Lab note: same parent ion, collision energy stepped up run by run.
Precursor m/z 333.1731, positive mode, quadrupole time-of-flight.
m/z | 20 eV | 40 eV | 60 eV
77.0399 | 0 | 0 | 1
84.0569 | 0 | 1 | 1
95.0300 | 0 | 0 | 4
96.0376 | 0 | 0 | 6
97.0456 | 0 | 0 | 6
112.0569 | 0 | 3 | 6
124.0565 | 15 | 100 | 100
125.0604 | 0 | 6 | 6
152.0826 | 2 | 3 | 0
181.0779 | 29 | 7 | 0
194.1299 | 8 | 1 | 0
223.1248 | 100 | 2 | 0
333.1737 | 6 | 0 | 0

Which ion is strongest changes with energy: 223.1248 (C12H16FN2O+) at the low end, 124.0565 (C7H7FN+) at the high end.
ADDUCT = [M+H]+
FRAGMENTS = 223.1248 C12H16FN2O+; 181.0779 C9H10FN2O+; 124.0565 C7H7FN+
FORMULA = C17H21FN4O2
SMILES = CC(C)N(CC(=O)Nc1ccc(F)cc1)Cc1noc(C2CC2)n1
